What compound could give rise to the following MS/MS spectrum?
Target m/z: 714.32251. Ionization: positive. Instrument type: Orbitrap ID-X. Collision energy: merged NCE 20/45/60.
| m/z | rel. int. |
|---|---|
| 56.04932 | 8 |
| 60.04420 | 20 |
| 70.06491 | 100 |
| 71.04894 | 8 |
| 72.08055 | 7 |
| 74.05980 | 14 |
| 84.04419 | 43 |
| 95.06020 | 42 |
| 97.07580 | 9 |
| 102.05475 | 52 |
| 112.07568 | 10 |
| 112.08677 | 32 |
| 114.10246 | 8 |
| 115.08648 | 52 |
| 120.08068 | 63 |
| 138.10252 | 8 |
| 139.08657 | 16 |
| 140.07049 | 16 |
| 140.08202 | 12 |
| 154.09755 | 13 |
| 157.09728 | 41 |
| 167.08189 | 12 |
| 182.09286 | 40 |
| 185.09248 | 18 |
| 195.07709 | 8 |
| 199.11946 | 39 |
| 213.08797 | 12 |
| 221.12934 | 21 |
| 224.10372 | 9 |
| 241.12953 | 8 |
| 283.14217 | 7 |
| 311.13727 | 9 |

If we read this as [M+H]+, the neutral should be 714.32251 - 1.0073 = 713.3152 Da.
Mass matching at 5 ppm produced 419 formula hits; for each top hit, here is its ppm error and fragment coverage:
C30H48FN9O6S2 -0.1 ppm, 100%
C28H51N5O14S -0.1 ppm, 100%
C31H48ClN7O10 +0.2 ppm, 100%
C30H48N7O11P +0.4 ppm, 100%
C32H43N9O10 +2.7 ppm, 100%
Tie-break: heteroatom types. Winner C32H43N9O10 (+2.7 ppm, RDBE 16); runner-up C28H51N5O14S needs more element kinds.
Sub-formulas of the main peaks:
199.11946 C8H15N4O2+, loss of C24H29N5O8
182.09286 C8H12N3O2+, loss of C24H32N6O8
157.09728 C7H13N2O2+, loss of C25H31N7O8
120.08068 C8H10N+, loss of C24H34N8O10; phenylalanine immonium
115.08648 C5H11N2O+, loss of C27H33N7O9
102.05475 C4H8NO2+, loss of C28H36N8O8
95.06020 C5H7N2+, loss of C27H37N7O10
84.04419 C4H6NO+, loss of C28H38N8O9
70.06491 C4H8N+, loss of C28H36N8O10
Bond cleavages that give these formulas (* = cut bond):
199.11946 *C(=O)C(CCCN=C(N)N)NC(C)=O
157.09728 *CCCC(NC(C)=O)C(=O)N*
120.08068 *NC(*)Cc1ccccc1
84.04419 *CC(*)NC(C)=O
We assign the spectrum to RETF, formula C32H43N9O10, SMILES CC(=O)NC(CCCN=C(N)N)C(=O)NC(CCC(=O)O)C(=O)NC(C(=O)NC(Cc1ccccc1)C(=O)Nc1ccc([N+](=O)[O-])cc1)C(C)O.
